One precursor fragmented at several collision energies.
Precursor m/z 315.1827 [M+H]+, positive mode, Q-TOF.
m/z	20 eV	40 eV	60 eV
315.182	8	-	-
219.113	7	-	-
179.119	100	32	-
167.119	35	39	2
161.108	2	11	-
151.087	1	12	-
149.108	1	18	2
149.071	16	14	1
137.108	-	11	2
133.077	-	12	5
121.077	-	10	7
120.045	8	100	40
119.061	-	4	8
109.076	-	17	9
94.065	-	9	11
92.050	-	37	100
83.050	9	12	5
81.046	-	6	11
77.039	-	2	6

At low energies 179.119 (C10H15N2O+) dominates the spectrum; 92.050 (C6H6N+) does so at high energies.
1. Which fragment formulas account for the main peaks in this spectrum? 179.119 C10H15N2O+, 167.119 C9H15N2O+, 161.108 C10H13N2+, 151.087 C8H11N2O+, 149.108 C9H13N2+, 149.071 C8H9N2O+, 137.108 C8H13N2+, 133.077 C8H9N2+
2. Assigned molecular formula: C17H22N4O2
3. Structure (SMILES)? CCn1cc(C2OCCC2CNC(=O)c2cccnc2C)cn1
